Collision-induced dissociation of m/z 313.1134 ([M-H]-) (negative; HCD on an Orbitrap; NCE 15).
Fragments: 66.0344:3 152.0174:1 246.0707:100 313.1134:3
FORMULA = C16H18N4OS
PRECURSOR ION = C16H17N4OS-
SMILES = O=C(CC(c1ccsc1)n1cccc1)NCCc1cnc[nH]1
